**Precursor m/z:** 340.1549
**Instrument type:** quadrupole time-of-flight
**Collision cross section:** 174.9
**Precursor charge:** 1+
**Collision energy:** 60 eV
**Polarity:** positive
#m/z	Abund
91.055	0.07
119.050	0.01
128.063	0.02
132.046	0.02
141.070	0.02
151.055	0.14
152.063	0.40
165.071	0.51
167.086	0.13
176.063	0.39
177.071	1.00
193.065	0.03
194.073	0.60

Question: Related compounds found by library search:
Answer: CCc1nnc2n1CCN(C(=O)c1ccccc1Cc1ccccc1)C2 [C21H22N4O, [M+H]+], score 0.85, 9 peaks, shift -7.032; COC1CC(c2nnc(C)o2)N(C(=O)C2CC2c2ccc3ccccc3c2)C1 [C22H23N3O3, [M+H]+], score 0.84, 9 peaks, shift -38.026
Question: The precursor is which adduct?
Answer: [M+H]+
Question: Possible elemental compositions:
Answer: C13H21N7O2S (-0.4 ppm), C20H21NO4 (+1.7 ppm), C11H20F3N7S (+6.9 ppm), C20H22ClN3 (-7.7 ppm); 46 CHNOPSFCl formulas within 10 ppm
Question: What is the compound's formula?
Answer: C20H21NO4
Question: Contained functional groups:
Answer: carboxylic acid, amide, benzene ring, morpholine
Question: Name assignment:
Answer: 2-[4-(2-benzylbenzoyl)morpholin-2-yl]acetic acid
Question: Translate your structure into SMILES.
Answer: O=C(O)CC1CN(C(=O)c2ccccc2Cc2ccccc2)CCO1
